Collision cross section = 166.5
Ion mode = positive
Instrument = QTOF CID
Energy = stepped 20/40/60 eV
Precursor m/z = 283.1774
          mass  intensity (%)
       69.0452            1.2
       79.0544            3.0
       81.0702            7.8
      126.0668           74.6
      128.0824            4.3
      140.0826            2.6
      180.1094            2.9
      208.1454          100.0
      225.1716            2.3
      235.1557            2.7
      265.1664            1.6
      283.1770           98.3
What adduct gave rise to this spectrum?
[M+H]+
Mass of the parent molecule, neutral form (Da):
282.1692
Assign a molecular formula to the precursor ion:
C13H23N4O3+
Determine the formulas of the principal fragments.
208.1454 C11H18N3O+, 126.0668 C5H8N3O+, 81.0702 C6H9+
How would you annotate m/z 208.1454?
C11H18N3O+
Loss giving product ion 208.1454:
C2H5NO2
Give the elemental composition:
C13H22N4O3
What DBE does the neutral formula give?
5
Which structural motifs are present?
amide, alcohol
In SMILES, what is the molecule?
Cn1nc(CC2CCCCC2NC(=O)CO)n(C)c1=O
Identify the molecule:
N-[(1R,2R)-2-[(1,4-dimethyl-5-oxo-4,5-dihydro-1H-1,2,4-triazol-3-yl)methyl]cyclohexyl]-2-hydroxyacetamide
